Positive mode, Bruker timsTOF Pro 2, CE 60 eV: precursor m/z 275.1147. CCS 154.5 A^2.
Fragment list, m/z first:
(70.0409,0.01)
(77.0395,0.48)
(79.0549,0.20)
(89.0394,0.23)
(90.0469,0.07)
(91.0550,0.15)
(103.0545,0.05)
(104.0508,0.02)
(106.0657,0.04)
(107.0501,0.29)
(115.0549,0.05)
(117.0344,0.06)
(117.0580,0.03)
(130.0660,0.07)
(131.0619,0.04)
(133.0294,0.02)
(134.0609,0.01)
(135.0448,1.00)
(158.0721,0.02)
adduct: [M+H]+
formula: C13H14N4O3
groups: carboxylic acid, amide, benzene ring
smiles: O=C(CCn1cncn1)NCc1cccc(C(=O)O)c1
